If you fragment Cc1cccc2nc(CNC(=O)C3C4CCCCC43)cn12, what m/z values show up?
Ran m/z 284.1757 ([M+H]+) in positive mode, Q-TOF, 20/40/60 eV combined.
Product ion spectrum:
(284.176, 1.000) (145.077, 0.755) (162.103, 0.216) (95.086, 0.087) (123.081, 0.080) (119.061, 0.079) (79.055, 0.038) (117.045, 0.033)
